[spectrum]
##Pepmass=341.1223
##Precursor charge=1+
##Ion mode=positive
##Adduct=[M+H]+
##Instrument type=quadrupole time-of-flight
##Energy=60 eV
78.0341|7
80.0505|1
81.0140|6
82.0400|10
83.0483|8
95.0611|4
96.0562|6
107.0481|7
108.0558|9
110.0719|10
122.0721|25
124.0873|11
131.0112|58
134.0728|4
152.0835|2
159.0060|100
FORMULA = C15H15F3N4O2
GROUPS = amide; benzene ring; aryl fluoride
SMILES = CN(CC1OCCC1c1ncn[nH]1)C(=O)c1cc(F)c(F)cc1F
